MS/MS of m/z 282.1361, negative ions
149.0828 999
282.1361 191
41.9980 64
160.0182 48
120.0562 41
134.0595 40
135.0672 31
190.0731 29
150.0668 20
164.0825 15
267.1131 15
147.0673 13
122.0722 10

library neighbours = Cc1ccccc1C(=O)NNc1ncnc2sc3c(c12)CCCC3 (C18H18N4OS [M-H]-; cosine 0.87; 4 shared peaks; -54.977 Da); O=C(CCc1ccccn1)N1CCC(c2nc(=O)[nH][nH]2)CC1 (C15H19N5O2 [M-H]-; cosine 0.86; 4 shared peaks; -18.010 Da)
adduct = [M-H]-
candidate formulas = C15H17N5O (+0.2 ppm), C7H19ClFN9 (-0.8 ppm), C12H18FN5O2 (-3.8 ppm), C10H17F4N5 (+4.8 ppm), C14H21NO5 (+5.0 ppm); 8 CHNOPSFCl formulas within 5 ppm
formula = C15H17N5O
fragments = 149.0828 C7H9N4-; 135.0672 C6H7N4-; 134.0595 C6H6N4-; 120.0562 C6H6N3-; 41.9980 CNO-
smiles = CCc1nn(C)c2n[nH]c(NC(=O)c3ccc(C)cc3)c12
instrument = Orbitrap ID-X
collision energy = NCE 30%
